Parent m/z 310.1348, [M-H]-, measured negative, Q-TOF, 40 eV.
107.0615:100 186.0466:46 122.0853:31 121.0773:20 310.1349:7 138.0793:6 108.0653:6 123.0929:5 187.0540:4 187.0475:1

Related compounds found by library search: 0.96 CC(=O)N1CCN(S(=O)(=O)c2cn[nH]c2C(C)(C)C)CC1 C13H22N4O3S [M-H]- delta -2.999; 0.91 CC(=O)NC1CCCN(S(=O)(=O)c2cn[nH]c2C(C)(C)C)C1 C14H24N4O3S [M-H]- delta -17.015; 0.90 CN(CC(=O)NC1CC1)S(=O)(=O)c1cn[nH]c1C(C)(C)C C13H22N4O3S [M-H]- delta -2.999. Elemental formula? C13H21N5O2S. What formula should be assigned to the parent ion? C13H20N5O2S-. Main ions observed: 187.0540 C7H11N2O2S-, 123.0929 C7H11N2-, 122.0853 C7H10N2-, 121.0773 C7H9N2-, 107.0615 C6H7N2-. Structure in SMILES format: CN(Cc1cnn(C)c1)S(=O)(=O)c1cn[nH]c1C(C)(C)C. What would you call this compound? 5-tert-butyl-N-methyl-N-[(1-methyl-1H-pyrazol-4-yl)methyl]-1H-pyrazole-4-sulfonamide.
